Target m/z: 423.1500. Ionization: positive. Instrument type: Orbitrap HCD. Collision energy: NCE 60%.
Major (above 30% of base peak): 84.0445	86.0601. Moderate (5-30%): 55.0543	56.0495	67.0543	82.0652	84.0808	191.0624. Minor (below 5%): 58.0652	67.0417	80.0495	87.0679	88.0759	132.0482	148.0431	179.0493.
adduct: [M+H]+
formula: C19H23FN4O4S
groups: sulfonamide, benzene ring, morpholine, pyrrolidine, aryl fluoride
smiles: N1(S(=O)(=O)N2CCC(COc3ccc(-c4cccc(F)c4)nn3)C2)CCOCC1
